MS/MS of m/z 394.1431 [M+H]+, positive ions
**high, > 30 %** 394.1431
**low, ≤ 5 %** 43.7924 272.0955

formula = C21H20ClN5O
fragments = 272.0955 C15H15ClN3+
groups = amide; benzene ring; pyridine; piperidine; aryl chloride
smiles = c1(C(=O)NC2CCN(c3ccc(-c4ccccc4Cl)nn3)CC2)ccccn1
name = N-{1-[6-(2-chlorophenyl)pyridazin-3-yl]piperidin-4-yl}pyridine-2-carboxamide
instrument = Orbitrap ID-X
collision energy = NCE 20
